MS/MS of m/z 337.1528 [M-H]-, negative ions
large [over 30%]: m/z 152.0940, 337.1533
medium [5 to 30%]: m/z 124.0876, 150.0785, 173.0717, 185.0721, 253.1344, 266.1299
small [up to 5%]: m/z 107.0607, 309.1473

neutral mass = 338.1604
formula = C16H18N8O
smiles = Cc1cccc(-n2cc(C(=O)N3CCCC(c4nnn[nH]4)C3)nn2)c1
name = 1-[1-(3-methylphenyl)-1H-1,2,3-triazole-4-carbonyl]-3-(1H-1,2,3,4-tetrazol-5-yl)piperidine
instrument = Bruker timsTOF Pro 2
collision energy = stepped 20/40/60 eV
ccs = 179.5
